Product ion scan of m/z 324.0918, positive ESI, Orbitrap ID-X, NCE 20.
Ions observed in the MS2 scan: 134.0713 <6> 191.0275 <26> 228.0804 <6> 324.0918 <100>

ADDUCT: [M+H]+
FORMULA: C16H13N5OS
SMILES: Cc1cn2nc(C(=O)Nc3nc4c(C)cccc4s3)ccc2n1
